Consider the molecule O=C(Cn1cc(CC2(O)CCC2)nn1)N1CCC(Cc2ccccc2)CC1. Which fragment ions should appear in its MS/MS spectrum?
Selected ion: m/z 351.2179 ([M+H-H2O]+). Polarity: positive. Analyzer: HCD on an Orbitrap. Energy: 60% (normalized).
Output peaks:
56.049 50% (C3H6N+) | 70.065 36% (C4H8N+) | 82.065 58% (C5H8N+) | 84.080 36% (C5H10N+) |
91.054 100% (C7H7+) | 96.080 18% (C6H10N+) | 120.080 36% (C8H10N+) | 129.069 15% (C10H9+) |
174.127 23% (C12H16N+) | 188.143 28% (C13H18N+) | 240.043 18%
